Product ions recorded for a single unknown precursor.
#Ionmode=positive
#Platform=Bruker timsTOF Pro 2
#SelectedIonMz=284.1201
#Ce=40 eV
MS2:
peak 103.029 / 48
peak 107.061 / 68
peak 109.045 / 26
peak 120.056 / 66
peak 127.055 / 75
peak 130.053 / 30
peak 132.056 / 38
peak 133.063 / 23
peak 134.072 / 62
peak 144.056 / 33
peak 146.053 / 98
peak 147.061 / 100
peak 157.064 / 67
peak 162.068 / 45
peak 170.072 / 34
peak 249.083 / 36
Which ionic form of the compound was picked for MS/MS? [M+H]+. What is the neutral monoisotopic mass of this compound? 283.1121. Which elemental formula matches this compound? C16H14FN3O. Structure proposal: N#Cc1cccnc1N1CC(O)CC1c1ccc(F)cc1. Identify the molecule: 2-[2-(4-fluorophenyl)-4-hydroxypyrrolidin-1-yl]pyridine-3-carbonitrile.
